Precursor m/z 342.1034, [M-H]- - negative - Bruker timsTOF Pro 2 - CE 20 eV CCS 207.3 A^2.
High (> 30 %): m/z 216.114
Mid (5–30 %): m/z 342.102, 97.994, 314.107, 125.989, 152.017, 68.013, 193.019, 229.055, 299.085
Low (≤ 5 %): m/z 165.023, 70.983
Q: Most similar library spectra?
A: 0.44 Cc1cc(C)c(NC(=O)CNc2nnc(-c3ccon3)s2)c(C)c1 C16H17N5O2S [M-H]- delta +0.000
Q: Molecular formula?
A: C16H17N5O2S
Q: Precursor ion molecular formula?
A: C16H16N5O2S-
Q: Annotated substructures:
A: amide, benzene ring
Q: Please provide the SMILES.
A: C(=O)(CN(C)c1nnc(-c2ccon2)s1)Nc1ccccc1CC
